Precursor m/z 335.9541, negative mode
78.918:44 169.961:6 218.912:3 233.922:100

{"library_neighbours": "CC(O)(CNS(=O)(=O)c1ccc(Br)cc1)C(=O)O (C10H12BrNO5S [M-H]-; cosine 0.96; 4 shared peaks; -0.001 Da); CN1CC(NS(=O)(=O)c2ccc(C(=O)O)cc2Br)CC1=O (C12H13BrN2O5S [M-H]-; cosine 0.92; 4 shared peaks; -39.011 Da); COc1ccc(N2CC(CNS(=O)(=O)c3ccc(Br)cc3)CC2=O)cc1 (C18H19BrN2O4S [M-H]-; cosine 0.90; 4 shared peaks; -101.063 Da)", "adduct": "[M-H]-", "neutral_mass": "336.9620", "formula": "C10H12BrNO5S", "diagnostic_ions": "78.918 = bromide", "name": "3-(3-bromobenzenesulfonamido)-2-hydroxy-2-methylpropanoic acid", "smiles": "CC(O)(CNS(=O)(=O)c1cccc(Br)c1)C(=O)O", "instrument": "Bruker timsTOF Pro 2", "collision_energy": "40 eV", "ccs": "172.8"}
